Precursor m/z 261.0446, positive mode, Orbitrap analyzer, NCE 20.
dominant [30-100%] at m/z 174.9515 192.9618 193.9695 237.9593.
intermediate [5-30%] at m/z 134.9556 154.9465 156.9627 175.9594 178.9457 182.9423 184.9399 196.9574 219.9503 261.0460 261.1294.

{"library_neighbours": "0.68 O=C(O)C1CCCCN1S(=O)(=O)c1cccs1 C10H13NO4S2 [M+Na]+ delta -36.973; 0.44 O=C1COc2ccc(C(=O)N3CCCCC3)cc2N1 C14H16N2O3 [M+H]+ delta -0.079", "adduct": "[M+Na]+", "neutral_mass": "238.0554", "formula": "C11H8F2N2O2"}
